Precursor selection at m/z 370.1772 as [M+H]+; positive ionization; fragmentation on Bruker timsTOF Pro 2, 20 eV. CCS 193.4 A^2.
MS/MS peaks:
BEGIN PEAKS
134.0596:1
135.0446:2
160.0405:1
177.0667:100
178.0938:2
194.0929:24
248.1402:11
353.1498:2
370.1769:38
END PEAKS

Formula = C20H23N3O4
Groups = amide; urea; benzene ring
Smiles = CC(C)(CNC(=O)c1ccc(CNC(N)=O)cc1)c1ccc2c(c1)OCO2
